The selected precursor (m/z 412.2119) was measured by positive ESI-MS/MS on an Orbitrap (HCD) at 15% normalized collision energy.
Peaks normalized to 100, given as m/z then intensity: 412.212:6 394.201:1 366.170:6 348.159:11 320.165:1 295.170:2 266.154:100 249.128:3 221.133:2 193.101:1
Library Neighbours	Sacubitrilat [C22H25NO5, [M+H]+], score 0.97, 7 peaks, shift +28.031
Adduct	[M+H]+
Formula	C24H29NO5
Fragments	366.170 C22H24NO4+; 348.159 C22H22NO3+; 266.154 C18H20NO+
Rdbe	11
Class	Benzenoids > Benzene and substituted derivatives > Biphenyls and derivatives
Smiles	CCOC(=O)C(C)CC(Cc1ccc(-c2ccccc2)cc1)NC(=O)CCC(=O)O
Name	Sacubitril
